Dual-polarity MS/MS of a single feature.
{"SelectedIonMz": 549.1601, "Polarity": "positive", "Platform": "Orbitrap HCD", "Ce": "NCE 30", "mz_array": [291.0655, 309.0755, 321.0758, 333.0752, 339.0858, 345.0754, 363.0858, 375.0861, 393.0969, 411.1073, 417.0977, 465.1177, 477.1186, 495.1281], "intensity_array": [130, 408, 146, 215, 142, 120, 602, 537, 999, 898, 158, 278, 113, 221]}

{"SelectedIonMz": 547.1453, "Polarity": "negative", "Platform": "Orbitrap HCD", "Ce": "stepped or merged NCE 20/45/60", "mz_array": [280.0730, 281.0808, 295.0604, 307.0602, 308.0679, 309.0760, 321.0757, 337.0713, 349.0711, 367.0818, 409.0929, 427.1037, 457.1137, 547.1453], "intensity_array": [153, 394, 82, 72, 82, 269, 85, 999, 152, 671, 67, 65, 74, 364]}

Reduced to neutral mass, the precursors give 548.1528 from 549.1601 as [M+H]+; 548.1526 from 547.1453 as [M-H]-.
Formula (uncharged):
C26H28O13
Main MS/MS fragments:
from the [M+H]+ precursor, 411.1073 C22H19O8+, 393.0969 C22H17O7+, 375.0861 C22H15O6+, 363.0858 C21H15O6+, 309.0755 C18H13O5+
Tentative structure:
O=c1cc(-c2ccccc2)oc2c(C3OC(CO)C(O)C(O)C3O)c(O)c(C3OCC(O)C(O)C3O)c(O)c12
Chemical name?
Chrysin 6-C-arabinoside 8-C-glucoside
Which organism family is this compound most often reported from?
Lamiaceae
